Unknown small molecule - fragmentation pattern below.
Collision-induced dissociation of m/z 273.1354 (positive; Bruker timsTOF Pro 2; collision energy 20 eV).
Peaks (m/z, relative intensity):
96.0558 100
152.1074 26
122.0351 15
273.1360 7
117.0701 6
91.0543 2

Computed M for [M+H]+: 273.1354 - 1.0073 = 272.1281
Of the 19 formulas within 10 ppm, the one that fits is C14H16N4O2 (+2.9 ppm, RDBE 9).
Peak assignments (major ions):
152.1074 C9H14NO+, loss of C5H3N3O
122.0351 C5H4N3O+, loss of C9H13NO
117.0701 C9H9+, loss of C5H8N4O2
96.0558 C4H6N3+, loss of C10H11NO2
Cleaved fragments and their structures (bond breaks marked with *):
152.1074 *NC(CO)Cc1ccccc1
122.0351 *C(=O)Nc1cccnn1
117.0701 *CC(*)Cc1ccccc1
96.0558 *Nc1cccnn1
Spectrum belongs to 3-(1-hydroxy-3-phenylpropan-2-yl)-1-(pyridazin-3-yl)urea (C14H16N4O2); structure given as O=C(Nc1cccnn1)NC(CO)Cc1ccccc1.
